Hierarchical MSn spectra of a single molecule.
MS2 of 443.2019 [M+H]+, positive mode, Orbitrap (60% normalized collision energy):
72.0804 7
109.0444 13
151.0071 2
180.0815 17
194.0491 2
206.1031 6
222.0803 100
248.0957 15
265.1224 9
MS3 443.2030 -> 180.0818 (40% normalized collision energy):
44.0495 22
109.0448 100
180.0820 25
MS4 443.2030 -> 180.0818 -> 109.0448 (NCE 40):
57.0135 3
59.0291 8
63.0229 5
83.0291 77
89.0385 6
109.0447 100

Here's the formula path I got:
C22H28FN6OS+ -(C12H17N5S)-> C10H11FNO+ -(C3H5NO)-> C7H6F+
1. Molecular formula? C22H27FN6OS
2. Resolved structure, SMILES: S(c1nc(N2CCCC2)c2cnn(CCNC(=O)Cc3ccc(F)cc3)c2n1)C(C)C
